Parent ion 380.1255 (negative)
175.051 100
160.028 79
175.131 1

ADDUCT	[M-H]-
CANDIDATE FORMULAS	C20H19N3O5 (+0.8 ppm), C17H20FN3O6 (-2.2 ppm), C10H17F6N7O2 (-5.3 ppm), C18H18F3N3O3 (+7.2 ppm); 116 CHNOPSFCl formulas within 10 ppm
FORMULA	C20H19N3O5
FRAGMENTS	175.051 C9H7N2O2-; 160.028 C8H4N2O2-
SMILES	COc1ccccc1C(=O)NCCC(=O)Nc1ccc2c(c1)C(=O)N(C)C2=O
INSTRUMENT	Bruker timsTOF Pro 2
COLLISION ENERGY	60 eV
CCS	193.9
